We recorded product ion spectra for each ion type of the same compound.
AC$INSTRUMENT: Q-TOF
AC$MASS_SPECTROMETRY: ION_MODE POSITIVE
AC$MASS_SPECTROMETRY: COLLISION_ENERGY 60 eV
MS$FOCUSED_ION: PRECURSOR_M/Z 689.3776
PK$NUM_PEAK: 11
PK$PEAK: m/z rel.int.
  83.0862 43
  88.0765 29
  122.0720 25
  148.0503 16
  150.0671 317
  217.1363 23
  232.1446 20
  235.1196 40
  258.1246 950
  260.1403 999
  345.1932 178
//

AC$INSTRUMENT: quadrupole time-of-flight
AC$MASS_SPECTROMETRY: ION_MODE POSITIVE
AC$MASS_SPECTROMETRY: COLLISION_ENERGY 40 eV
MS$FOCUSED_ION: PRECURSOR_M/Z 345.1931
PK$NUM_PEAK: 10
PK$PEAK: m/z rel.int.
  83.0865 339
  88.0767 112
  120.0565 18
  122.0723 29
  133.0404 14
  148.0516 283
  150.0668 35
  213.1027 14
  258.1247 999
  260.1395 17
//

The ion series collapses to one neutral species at 344.1852 from 689.3776 as [2M+H]+; 344.1858 from 345.1931 as [M+H]+.
Question: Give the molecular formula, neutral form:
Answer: C18H24N4O3
Question: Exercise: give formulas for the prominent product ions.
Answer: from the [M+H]+ precursor, 258.1247 C14H16N3O2+, 150.0668 C7H8N3O+, 148.0516 C7H6N3O+, 88.0767 C4H10NO+, 83.0865 C6H11+
Question: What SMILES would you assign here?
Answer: O=c1[nH]cc(CN2CCOCC2)cc1-c1noc(C2CCCCC2)n1
